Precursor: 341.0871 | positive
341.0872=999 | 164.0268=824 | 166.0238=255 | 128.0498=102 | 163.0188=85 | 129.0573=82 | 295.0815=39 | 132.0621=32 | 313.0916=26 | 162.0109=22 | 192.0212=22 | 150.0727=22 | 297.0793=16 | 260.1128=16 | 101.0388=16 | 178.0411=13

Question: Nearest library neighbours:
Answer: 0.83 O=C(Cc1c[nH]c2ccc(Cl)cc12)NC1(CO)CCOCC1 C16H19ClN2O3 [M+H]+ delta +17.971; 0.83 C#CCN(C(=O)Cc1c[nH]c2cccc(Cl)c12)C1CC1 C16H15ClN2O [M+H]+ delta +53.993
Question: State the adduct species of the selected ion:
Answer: [M+H]+
Question: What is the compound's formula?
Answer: C16H15ClF2N2O2
Question: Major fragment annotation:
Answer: 295.0815 C15H14ClF2N2+; 132.0621 C6H8F2N+; 129.0573 C9H7N+; 128.0498 C9H6N+
Question: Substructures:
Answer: amide; alcohol; benzene ring; pyridine; piperidine; aryl chloride
Question: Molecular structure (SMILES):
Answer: O=C(c1ccnc2cc(Cl)ccc12)N1CCC(O)(C(F)F)CC1
Question: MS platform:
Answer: Bruker timsTOF Pro 2
Question: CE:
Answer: 20/40/60 eV combined
Question: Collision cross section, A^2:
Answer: 177.6
